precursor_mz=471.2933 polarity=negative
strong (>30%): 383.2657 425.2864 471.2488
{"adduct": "[M+HCOO]-", "formula": "C20H38N6O4", "neutral_losses": "CH2O2 (formic acid from the adduct) to 425.2864", "class": "Organic acids and derivatives > Carboxylic acids and derivatives > Amino acids, peptides, and analogues", "np_class": "Amino acids and Peptides; Small peptides; Tripeptides", "smiles": "N(CCCC(C=O)NC(=O)C(CC(C)C)NC(=O)C(CC(C)C)NC(C)=O)=C(N)N", "name": "Leupeptin", "main_genus": "Streptomyces", "instrument": "Orbitrap ID-X, MSn scans merged into one pseudo-MS2", "collision_energy": "stepped or merged NCE 20/30/40/60"}
